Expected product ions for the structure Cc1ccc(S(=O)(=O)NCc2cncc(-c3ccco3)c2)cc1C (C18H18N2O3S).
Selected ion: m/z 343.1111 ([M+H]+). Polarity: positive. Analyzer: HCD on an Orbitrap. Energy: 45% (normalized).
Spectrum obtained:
105.070 3 C8H9+
123.080 3
130.065 3 C9H8N+
133.076 5
145.052 46 C9H7NO+
146.060 6 C9H8NO+
158.060 41 C10H8NO+
159.068 3 C10H9NO+
169.032 4 C8H9O2S+
173.071 100 C10H9N2O+
174.079 44 C10H10N2O+
177.042 6
343.111 59 C18H19N2O3S+
